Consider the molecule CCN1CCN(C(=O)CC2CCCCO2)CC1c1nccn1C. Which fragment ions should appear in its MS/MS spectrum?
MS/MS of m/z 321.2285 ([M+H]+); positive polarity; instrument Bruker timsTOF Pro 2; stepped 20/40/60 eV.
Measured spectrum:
| m/z | rel. int. | ion |
|---|---|---|
| 239.176 | 999 | C13H23N2O2+ |
| 321.229 | 413 | C17H29N4O2+ |
| 113.108 | 406 | C6H13N2+ |
| 83.060 | 331 | C4H7N2+ |
| 112.100 | 270 | C6H12N2+ |
| 85.065 | 157 | C5H9O+ |
| 84.068 | 121 | C4H8N2+ |
| 97.076 | 96 | C5H9N2+ |
| 111.092 | 81 | C6H11N2+ |
| 84.081 | 65 | C5H10N+ |
| 155.118 | 34 | C8H15N2O+ |
| 210.137 | 32 | C11H18N2O2+ |
| 127.076 | 21 | C7H11O2+ |
| 139.087 | 21 | C7H11N2O+ |
| 81.070 | 20 | C6H9+ |
